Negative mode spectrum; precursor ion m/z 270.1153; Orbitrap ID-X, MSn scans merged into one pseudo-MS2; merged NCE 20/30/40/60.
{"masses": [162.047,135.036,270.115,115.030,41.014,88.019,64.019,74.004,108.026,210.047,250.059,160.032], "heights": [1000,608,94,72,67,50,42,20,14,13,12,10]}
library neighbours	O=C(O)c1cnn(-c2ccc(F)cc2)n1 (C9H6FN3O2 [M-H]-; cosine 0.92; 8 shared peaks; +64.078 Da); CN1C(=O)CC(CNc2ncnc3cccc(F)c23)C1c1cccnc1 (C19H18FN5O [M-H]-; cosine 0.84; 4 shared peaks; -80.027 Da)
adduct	[M-H]-
candidate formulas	C10H19F2NO5 (-2.0 ppm), C7H22N5O2PS (-2.2 ppm), C14H14FN5 (-2.8 ppm), C11H20F3NOS (+3.0 ppm), C9H23ClN3O2P (+3.4 ppm); 9 CHNOPSFCl formulas within 5 ppm
formula	C14H14FN5
fragments	162.047 C8H5FN3-; 64.019 C4H2N-
smiles	Cc1c(CNc2ncnc3ccc(F)cc23)cnn1C
